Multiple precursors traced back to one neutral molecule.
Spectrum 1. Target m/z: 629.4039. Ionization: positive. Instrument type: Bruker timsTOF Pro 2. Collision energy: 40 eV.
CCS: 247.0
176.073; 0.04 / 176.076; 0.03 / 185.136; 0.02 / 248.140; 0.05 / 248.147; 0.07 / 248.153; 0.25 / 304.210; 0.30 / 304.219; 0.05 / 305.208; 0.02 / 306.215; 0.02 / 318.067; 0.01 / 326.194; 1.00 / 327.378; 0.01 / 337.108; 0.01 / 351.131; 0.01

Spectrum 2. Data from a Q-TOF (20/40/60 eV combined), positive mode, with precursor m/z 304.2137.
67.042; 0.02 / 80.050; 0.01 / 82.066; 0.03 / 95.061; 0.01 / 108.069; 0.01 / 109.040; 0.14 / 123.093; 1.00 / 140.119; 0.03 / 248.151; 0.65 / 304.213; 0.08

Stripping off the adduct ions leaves 303.2073 from 629.4039 as [2M+Na]+; 303.2064 from 304.2137 as [M+H]+.
Question: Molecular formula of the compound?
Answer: C16H25N5O
Question: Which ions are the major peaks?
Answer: from the [2M+Na]+ precursor, 326.194 C16H25N5NaO+, 248.153 C12H18N5O+
Question: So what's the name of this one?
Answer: 1-tert-butyl-N-[2-(3,5-dimethyl-1H-pyrazol-4-yl)ethyl]-5-methyl-1H-pyrazole-3-carboxamide
Question: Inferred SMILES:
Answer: Cc1n[nH]c(C)c1CCNC(=O)c1cc(C)n(C(C)(C)C)n1
